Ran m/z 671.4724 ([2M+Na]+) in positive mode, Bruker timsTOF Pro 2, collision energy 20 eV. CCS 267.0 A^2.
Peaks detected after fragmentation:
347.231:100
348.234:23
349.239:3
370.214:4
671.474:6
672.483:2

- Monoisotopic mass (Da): 324.2413
- Chemical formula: C18H32N2O3
- Annotated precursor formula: C36H64N4NaO6+
